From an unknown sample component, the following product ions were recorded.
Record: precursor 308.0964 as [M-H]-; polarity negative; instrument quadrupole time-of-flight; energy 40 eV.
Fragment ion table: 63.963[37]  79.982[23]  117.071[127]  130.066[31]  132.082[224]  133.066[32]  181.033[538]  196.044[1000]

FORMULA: C15H19NO4S
SMILES: CC(NS(=O)(=O)c1ccc2c(c1)CCC2)(C(=O)O)C1CC1
